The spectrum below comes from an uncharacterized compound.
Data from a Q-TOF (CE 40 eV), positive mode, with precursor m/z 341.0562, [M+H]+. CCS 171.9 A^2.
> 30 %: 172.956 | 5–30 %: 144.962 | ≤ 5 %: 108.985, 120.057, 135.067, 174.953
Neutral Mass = 340.0494
Precursor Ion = C14H15Cl2N4O2+
Formula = C14H14Cl2N4O2
Rdbe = 9
Groups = amide, methoxy, benzene ring, pyrrolidine, aryl chloride
Smiles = COC1CC(c2ncn[nH]2)N(C(=O)c2cccc(Cl)c2Cl)C1
